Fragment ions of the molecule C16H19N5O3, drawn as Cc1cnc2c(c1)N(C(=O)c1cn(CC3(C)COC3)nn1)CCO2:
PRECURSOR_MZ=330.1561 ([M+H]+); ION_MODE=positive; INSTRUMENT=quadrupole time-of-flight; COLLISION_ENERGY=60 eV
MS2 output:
abundant at m/z 80.0498 [C5H6N+]; 109.0525 [C4H5N4+]; 151.0867 [C8H11N2O+]; 92.0497 [C6H6N+]; 81.0577 [C5H7N+]; 94.0662 [C6H8N+]; 135.0561 [C7H7N2O+]; 133.0769 [C8H9N2+].
Ion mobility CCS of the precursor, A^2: 181.3
